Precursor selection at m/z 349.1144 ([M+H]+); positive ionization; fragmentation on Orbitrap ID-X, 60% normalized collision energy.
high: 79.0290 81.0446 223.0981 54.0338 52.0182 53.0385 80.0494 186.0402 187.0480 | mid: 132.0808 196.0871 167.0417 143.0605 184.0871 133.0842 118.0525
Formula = C14H11F3N8
Smiles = FC(F)(F)c1nc2ccccc2n1CCNc1ccc2nnnn2n1
